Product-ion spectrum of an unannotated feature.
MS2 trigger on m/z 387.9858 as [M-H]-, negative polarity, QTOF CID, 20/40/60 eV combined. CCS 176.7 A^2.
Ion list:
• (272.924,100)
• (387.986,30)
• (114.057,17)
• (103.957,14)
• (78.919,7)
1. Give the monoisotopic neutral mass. 388.9933
2. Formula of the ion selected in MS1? C14H15BrNO5S-
3. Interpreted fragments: 272.924 C9H6BrO3S-; 114.057 C5H8NO2-; 103.957 C2O3S-; 78.919 Br-
4. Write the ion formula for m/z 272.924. C9H6BrO3S-
5. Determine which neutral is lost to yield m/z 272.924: C5H9NO2
6. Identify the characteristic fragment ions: 78.919 = bromide
7. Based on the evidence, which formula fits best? C14H16BrNO5S
8. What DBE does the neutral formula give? 7
9. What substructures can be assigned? carboxylic acid; amide; benzene ring; pyrrolidine; aryl bromide
10. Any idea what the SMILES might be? C(=O)(CS(=O)(=O)Cc1cccc(Br)c1)N1CCC(C(=O)O)C1
